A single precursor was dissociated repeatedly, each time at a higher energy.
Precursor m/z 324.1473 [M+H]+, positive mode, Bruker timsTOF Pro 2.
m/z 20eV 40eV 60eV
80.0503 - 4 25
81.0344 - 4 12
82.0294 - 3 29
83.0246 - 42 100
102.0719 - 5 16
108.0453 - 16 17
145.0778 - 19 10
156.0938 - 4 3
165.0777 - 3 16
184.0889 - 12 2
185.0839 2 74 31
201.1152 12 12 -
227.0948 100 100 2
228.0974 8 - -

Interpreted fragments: 227.0948 C9H12FN4O2+, 201.1152 C8H14FN4O+, 185.0839 C7H10FN4O+, 184.0889 C8H11FN3O+, 145.0778 C6H10FN2O+, 102.0719 C5H9FN+. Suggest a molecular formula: C14H18FN5O3. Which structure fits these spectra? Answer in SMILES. Cc1nnc(N2CC(F)CC2CNC(=O)NCc2ccoc2)o1.
